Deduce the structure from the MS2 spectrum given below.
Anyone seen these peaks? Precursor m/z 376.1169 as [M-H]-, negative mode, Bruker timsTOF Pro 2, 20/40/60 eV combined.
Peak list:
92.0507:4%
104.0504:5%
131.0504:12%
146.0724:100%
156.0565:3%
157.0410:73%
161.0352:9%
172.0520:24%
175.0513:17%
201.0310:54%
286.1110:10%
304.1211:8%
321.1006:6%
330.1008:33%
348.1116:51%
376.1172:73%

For [M-H]- the neutral molecule weighs 376.1169 + 1.0073 = 377.1242.
Against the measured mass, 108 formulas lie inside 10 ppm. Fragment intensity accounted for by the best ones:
C13H18F3N7OS -1.0 ppm, 100%
C18H15N7O3 +1.4 ppm, 100%
C15H16FN7O4 -1.6 ppm, 100%
C18H23N3O2S2 +2.7 ppm, 100%
C16H20N5O4P -3.0 ppm, 100%
Parsimony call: C18H15N7O3 (+1.4 ppm, RDBE 15) beats C15H16FN7O4, which covers the fragments equally but needs more heteroatom kinds.
Main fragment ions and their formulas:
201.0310 C10H5N2O3-, loss of C8H9N5
175.0513 C9H7N2O2-, loss of C9H7N5O
172.0520 C9H6N3O-, loss of C9H8N4O2
161.0352 C8H5N2O2-, loss of C10H9N5O
157.0410 C9H5N2O-, loss of C9H9N5O2
131.0504 C9H7O-, loss of C9H7N7O2
104.0504 C7H6N-, loss of C11H8N6O3
Verdict: Cc1ccc(NC(=O)Cn2c(=O)[nH]c3ccccc3c2=O)cc1-n1cnnn1 (formula C18H15N7O3).
